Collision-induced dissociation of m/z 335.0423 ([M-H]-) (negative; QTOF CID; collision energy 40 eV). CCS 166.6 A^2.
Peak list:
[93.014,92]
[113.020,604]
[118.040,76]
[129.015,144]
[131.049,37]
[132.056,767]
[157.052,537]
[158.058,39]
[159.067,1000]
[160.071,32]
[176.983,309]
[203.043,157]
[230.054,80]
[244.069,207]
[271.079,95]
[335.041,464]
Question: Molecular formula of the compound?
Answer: C14H10F2N4O2S
Question: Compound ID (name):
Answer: 3,5-difluoro-N-[2-(1H-pyrazol-1-yl)pyridin-3-yl]benzene-1-sulfonamide
Question: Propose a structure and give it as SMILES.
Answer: c1c(F)cc(F)cc1S(=O)(=O)Nc1cccnc1-n1cccn1
